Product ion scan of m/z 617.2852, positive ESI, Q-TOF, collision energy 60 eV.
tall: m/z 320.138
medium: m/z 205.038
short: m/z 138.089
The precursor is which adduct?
[2M+Na]+
Determine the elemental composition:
C14H20FN3O3
Q: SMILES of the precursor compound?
COc1ccnc(CNC(=O)N2CCCOC(C)C2)c1F
